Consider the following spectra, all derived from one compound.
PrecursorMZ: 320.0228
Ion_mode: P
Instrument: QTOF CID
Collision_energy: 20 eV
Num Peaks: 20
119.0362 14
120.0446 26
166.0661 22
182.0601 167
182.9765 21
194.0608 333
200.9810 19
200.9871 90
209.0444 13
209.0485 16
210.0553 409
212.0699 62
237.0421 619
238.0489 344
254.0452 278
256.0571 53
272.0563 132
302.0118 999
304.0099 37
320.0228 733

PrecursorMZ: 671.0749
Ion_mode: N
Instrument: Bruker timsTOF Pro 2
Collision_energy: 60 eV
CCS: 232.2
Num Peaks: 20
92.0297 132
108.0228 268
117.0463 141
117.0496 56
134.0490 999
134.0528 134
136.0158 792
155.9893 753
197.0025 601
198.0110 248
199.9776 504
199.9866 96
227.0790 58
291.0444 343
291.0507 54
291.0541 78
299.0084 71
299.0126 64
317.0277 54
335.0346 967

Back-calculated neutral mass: 336.0421 from 320.0228 as [M+H-NH3]+, 336.0411 from 671.0749 as [2M-H]-.
{"formula": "C14H12N2O6S", "fragments": "from the [2M-H]- precursor, 335.0346 C14H11N2O6S-; 291.0444 C13H11N2O4S-; 197.0025 C7H5N2O3S-; 134.0490 C7H6N2O-; 117.0463 C7H5N2-", "smiles": "c1(C(N)=O)ccccc1NS(=O)(=O)c1ccc(O)c(C(=O)O)c1"}
